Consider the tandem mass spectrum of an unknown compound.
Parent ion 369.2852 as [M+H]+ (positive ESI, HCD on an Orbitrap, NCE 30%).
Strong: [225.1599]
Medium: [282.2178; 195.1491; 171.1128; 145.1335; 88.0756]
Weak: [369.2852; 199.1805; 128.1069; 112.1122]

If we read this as [M+H]+, the neutral should be 369.2852 - 1.0073 = 368.2779 Da.
There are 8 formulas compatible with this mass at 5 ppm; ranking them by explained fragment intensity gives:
C19H36N4O3 -2.2 ppm, 100%
C12H36N10OS -4.1 ppm, 81%
C13H37N8O2P +0.6 ppm, 31%
Result: C19H36N4O3 explains the most MS/MS signal at -2.2 ppm, RDBE 4.
Fragment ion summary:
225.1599 C12H21N2O2+, loss of C7H16N2O
195.1491 C11H19N2O+, loss of C8H18N2O2
171.1128 C8H15N2O2+, loss of C11H22N2O
145.1335 C7H17N2O+, loss of C12H20N2O2
88.0756 C4H10NO+, loss of C15H27N3O2
Product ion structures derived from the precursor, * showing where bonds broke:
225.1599 *C(=O)NCC1(N2CCOCC2)CCCCC1
195.1491 *NCC1(N2CCOCC2)CCCCC1
171.1128 *C(=O)NCC(C)N1CCOCC1
145.1335 *NCC(C)N1CCOCC1
So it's CC(CNC(=O)NCC1(N2CCOCC2)CCCCC1)N1CCOCC1, which fits C19H36N4O3.
